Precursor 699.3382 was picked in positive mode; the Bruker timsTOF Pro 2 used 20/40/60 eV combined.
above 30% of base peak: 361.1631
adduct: [2M+Na]+
formula: C19H22N4O2
